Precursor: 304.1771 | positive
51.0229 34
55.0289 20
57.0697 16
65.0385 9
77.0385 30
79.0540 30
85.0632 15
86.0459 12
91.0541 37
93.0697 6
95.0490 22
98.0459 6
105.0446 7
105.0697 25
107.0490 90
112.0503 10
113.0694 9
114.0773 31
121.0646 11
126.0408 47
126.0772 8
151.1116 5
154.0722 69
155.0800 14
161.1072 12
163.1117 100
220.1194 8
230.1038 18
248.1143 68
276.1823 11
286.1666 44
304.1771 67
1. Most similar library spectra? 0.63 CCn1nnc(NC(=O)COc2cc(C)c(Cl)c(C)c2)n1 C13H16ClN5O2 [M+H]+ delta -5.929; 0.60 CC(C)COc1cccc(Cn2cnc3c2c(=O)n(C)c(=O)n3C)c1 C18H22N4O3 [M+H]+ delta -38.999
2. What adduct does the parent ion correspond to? [M+H]+
3. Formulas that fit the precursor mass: C7H23ClFN9O (0.0 ppm), C15H21N5O2 (+1.0 ppm), C12H22FN5O3 (-2.8 ppm), C12H25ClF3N3 (+3.0 ppm), C10H22ClN9 (+3.8 ppm); 8 CHNOPSFCl formulas within 5 ppm
4. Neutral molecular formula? C15H21N5O2
5. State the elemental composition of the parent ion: C15H22N5O2+
6. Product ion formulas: 248.1143 C11H14N5O2+; 163.1117 C11H15O+; 154.0722 C5H8N5O+; 126.0408 C3H4N5O+; 107.0490 C7H7O+
7. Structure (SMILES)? O(CC(=O)Nc1nnn(CC)n1)c1ccc(C(C)CC)cc1
8. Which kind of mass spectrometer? Orbitrap ID-X, MSn scans merged into one pseudo-MS2
9. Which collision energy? NCE 20/30/40/60 merged
